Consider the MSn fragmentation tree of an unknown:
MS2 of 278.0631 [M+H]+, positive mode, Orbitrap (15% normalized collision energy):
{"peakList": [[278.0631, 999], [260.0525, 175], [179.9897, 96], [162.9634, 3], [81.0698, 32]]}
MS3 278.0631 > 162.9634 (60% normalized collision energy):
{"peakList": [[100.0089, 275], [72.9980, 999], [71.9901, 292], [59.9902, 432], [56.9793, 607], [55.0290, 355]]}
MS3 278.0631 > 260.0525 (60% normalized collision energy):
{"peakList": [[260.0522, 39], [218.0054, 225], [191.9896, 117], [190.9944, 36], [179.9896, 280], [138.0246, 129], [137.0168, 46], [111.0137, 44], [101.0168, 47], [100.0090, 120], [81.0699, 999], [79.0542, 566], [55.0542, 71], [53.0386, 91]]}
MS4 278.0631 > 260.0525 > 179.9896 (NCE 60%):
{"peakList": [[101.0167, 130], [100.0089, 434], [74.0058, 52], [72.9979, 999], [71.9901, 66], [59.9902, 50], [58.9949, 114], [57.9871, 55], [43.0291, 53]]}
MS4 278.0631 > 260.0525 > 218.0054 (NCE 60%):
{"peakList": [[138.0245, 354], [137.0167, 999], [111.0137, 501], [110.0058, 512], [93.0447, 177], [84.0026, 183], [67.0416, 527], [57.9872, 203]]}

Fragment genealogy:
C9H16N3O3S2+ -(C6H13NO)-> C3H3N2O2S2+
C9H16N3O3S2+ -(H2O)-> C9H14N3O2S2+ -(C6H8)-> C3H6N3O2S2+
C9H16N3O3S2+ -(H2O)-> C9H14N3O2S2+ -(C3H6)-> C6H8N3O2S2+
Question: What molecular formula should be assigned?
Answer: C9H15N3O3S2
Question: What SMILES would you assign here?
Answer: O=S(N)(=O)c1cnc(NC2CCCC(O)C2)s1
